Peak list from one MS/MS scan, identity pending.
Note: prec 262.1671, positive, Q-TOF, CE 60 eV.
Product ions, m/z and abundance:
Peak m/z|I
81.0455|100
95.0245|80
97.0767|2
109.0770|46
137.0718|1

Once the [M+H]+ adduct is accounted for, M = 262.1671 - 1.0073 = 261.1598 Da.
8 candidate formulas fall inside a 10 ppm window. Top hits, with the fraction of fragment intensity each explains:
C10H20FN5O2 -1.1 ppm, 65%
C11H24N3O2P -3.0 ppm, 65%
C13H19N5O +3.3 ppm, 100%
C12H24ClN3O -3.7 ppm, 1%
C10H23N5OS -9.6 ppm, 65%
Of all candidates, C13H19N5O explains the product ions best (+3.3 ppm, RDBE 7).
Product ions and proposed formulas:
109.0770 C6H9N2+, loss of C7H11N3O
95.0245 C4H3N2O+, loss of C9H17N3
81.0455 C4H5N2+, loss of C9H15N3O
Which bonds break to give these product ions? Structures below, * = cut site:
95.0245 *C(=O)c1ccn(*)n1
This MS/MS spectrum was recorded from CCn1ccnc1CNC(=O)c1ccn(C(C)C)n1, which has the formula C13H19N5O.
